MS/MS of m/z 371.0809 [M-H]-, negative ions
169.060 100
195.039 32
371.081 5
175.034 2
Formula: C15H15F3N4O2S
Smiles: CC(NC(=O)Nc1csnc1-c1ccccc1)C(=O)NCC(F)(F)F
Instrument: Orbitrap ID-X
Collision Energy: NCE 15
